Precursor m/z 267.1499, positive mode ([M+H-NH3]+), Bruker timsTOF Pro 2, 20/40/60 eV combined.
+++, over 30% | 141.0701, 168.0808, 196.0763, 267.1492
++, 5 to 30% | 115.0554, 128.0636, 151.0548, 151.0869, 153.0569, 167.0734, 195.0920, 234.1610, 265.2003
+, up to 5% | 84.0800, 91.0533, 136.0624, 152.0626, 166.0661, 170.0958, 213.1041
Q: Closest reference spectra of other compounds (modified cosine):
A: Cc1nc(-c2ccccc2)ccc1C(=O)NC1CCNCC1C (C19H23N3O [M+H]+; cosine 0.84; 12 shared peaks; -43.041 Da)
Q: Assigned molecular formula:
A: C17H21N3O
Q: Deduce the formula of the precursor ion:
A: C17H19N2O+
Q: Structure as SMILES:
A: Cc1nc(-c2ccccc2)ccc1C(=O)NC(C)(C)CN
Q: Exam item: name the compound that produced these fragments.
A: N-(1-amino-2-methylpropan-2-yl)-2-methyl-6-phenylpyridine-3-carboxamide
